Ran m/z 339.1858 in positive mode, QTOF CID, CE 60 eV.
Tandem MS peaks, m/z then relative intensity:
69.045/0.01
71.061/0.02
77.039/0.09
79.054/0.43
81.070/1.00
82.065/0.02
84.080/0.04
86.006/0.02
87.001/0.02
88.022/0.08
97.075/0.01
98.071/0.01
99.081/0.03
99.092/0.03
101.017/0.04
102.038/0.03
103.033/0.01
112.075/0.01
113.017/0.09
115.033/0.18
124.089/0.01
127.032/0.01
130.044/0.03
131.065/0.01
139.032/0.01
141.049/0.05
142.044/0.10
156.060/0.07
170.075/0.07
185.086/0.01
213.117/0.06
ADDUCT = [M+H]+
FORMULA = C16H26N4O2S
GROUPS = amide; aniline nitrogen
SMILES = C1CN(C(=O)C2CCC(CC)O2)CCN(c2nc(CC)ns2)C1
